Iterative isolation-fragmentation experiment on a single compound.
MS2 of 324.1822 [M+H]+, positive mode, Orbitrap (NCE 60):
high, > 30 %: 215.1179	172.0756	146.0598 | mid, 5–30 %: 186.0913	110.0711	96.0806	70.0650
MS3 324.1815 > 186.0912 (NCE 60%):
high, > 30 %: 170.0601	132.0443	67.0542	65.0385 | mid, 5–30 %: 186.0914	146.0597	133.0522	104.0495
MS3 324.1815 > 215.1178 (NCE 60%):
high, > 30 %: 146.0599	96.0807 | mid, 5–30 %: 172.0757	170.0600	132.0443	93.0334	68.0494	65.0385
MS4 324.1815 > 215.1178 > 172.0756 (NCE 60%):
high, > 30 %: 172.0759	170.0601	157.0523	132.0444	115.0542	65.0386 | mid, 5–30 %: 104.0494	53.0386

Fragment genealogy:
C18H22N5O+ -(C6H10N4)-> C12H12NO+
C18H22N5O+ -(C5H7N3)-> C13H15N2O+ -(C2H5N)-> C11H10NO+
MolecularFormula: C18H21N5O. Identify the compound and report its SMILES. c1ccc2oc(C3CCCN(Cc4nnc5n4CCC5)C3)nc2c1.
